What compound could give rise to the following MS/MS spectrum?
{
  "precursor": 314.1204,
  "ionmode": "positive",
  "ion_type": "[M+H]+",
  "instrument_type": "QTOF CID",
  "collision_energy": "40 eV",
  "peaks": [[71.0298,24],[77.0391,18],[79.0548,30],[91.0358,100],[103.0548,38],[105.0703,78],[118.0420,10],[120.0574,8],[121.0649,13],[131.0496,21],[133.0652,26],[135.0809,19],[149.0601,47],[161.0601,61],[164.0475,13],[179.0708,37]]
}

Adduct [M+H]+ -> M = 314.1204 - 1.0073 = 313.1131 Da
43 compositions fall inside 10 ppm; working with C15H17F2NO4 (+1.8 ppm; RDBE 7).
Consistent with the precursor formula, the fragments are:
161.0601 C10H9O2+, loss of C5H9F2NO2
149.0601 C9H9O2+, loss of C6H9F2NO2
105.0703 C8H9+, loss of C7H9F2NO4
103.0548 C8H7+, loss of C7H11F2NO4
91.0358 C4H5F2+, loss of C11H13NO4
Candidate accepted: COc1cc(C(=O)O)ccc1CCNC(=O)C1(C)CC1(F)F, C15H17F2NO4.
